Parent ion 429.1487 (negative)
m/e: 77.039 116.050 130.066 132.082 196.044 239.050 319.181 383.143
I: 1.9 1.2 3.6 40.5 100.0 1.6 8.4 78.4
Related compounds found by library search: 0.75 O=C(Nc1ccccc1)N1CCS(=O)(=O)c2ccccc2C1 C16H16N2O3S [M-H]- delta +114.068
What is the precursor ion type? [M+HCOO]-
Formula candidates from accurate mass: C21H24N2O3S (-0.7 ppm), C18H28ClF3OS (+0.9 ppm), C19H18F2N6O (-1.3 ppm), C12H29N6O2PS2 (-6.8 ppm), C18H28N2O3S2 (-9.5 ppm); 111 CHNOPSFCl formulas within 10 ppm
What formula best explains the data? C21H24N2O3S
Which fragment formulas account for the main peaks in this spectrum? 383.143 C21H23N2O3S-, 196.044 C9H10NO2S-, 132.082 C9H10N-
Which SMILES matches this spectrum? O=C(NC(Cc1ccccc1)C1CC1)N1CCS(=O)(=O)c2ccccc2C1
Instrument: Bruker timsTOF Pro 2
Collision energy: stepped 20/40/60 eV
CCS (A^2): 194.2
